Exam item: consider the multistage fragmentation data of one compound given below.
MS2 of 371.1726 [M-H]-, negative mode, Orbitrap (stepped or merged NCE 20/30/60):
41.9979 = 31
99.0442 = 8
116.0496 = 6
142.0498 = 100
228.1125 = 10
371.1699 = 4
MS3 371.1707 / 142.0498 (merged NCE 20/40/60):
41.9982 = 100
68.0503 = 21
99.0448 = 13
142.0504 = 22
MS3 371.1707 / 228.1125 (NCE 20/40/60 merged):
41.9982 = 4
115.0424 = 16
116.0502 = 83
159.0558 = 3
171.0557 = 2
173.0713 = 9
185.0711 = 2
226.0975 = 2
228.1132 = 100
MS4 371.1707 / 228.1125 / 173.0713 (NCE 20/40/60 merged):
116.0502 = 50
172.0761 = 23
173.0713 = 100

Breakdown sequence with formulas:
C19H23N4O4-, minus C6H9NO3 gives C13H14N3O-, minus C3H5N gives C10H9N2O-
- Chemical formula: C19H24N4O4
- Candidate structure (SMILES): CC(C)C(NC(=O)N1CCN(C(=O)c2cc3ccccc3[nH]2)CC1)C(=O)O
